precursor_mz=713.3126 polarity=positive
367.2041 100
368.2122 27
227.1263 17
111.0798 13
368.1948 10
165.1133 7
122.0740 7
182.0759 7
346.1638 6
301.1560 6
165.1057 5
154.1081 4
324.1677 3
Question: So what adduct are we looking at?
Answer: [2M+Na]+
Question: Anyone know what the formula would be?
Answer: C17H23N5OS
Question: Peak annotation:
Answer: 165.1133 C8H13N4+
Question: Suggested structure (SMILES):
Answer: CC(Cc1ccc(C)s1)NC(=O)N1CCN(c2ncccn2)CC1
Question: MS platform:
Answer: Bruker timsTOF Pro 2
Question: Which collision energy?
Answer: stepped 20/40/60 eV
Question: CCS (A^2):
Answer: 287.9
